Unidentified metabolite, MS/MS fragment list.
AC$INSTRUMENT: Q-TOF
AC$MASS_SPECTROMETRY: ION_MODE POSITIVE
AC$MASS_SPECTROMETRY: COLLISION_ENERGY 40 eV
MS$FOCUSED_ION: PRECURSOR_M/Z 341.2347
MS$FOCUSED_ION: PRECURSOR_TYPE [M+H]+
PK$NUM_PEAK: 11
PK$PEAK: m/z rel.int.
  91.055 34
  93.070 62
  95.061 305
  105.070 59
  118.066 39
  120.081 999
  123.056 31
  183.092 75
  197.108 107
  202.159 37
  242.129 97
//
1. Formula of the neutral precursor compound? C20H28N4O
2. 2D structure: Cn1cc(CC(=O)NCc2ccccc2CN2CCCCCC2)cn1
